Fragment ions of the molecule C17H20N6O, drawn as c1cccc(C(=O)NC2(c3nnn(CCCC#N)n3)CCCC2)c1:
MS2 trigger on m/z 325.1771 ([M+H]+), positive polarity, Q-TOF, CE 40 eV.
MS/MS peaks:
MAJOR (> 30 %) at m/z 77.0389 [C6H5+] 105.0338 [C7H5O+] 176.1188.
MODERATE (5–30 %) at m/z 79.0547 [C6H7+] 81.0707 94.0656 [C6H8N+] 110.0719 122.0606 [C7H8NO+] 122.0722 [C6H8N3+] 137.0824 [C6H9N4+] 148.0871 [C8H10N3+] 174.1027 204.1246 [C10H14N5+].
MINOR (≤ 5 %) at m/z 92.0501 [C6H6N+] 109.0765 160.0868 [C9H10N3+].
